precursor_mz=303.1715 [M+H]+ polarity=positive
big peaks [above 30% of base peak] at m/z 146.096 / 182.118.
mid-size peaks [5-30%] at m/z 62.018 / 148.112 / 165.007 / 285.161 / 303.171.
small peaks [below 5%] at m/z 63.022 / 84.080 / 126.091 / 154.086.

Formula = C17H22N2O3
Fragments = 285.161 C17H21N2O2+; 182.118 C10H16NO2+; 148.112 C10H14N+; 146.096 C10H12N+; 126.091 C7H12NO+
Diagnostic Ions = 84.080 = tetrahydropyridinium (piperidine type)
Smiles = O=C(O)C1CCCN(C2CCCN(c3ccccc3)C2=O)C1
Instrument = Orbitrap ID-X
Collision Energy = NCE 30
